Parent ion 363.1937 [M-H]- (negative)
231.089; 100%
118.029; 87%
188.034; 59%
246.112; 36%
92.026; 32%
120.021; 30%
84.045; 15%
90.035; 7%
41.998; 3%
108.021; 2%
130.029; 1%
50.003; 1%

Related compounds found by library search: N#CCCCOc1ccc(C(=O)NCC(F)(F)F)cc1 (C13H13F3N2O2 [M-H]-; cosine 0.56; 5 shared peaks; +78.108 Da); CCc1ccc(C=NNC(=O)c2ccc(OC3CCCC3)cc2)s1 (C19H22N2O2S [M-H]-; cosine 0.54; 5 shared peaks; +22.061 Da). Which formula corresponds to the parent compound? C19H28N2O5. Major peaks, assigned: 231.089 C13H13NO3-, 188.034 C10H6NO3-, 118.029 C7H4NO-. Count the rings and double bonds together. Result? 7. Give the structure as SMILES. COC(=O)CCCNC(=O)C(CC(C)C)NC(=O)c1ccc(OC)cc1. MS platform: Orbitrap ID-X, MSn scans merged into one pseudo-MS2. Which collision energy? NCE 15/20/40/60 merged.
